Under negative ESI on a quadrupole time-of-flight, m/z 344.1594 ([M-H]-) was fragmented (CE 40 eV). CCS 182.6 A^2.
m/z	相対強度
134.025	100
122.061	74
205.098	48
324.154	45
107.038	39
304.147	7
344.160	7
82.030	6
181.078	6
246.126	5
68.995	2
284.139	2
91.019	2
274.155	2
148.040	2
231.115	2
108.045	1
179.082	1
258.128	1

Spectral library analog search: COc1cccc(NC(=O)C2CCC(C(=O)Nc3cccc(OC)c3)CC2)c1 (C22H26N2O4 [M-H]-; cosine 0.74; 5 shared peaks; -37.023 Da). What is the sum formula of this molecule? C16H22F3N3O2. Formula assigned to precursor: C16H21F3N3O2-. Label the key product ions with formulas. 324.154 C16H20F2N3O2-, 304.147 C16H19FN3O2-, 205.098 C11H13N2O2-, 181.078 C9H10FN2O-, 134.025 C7H4NO2-, 122.061 C7H8NO-, 107.038 C6H5NO-, 82.030 C4H4NO-. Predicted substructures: amide; methoxy; tertiary amine; benzene ring; trifluoromethyl. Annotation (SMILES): COc1cccc(NC(=O)CN2CCCN(CC(F)(F)F)CC2)c1.
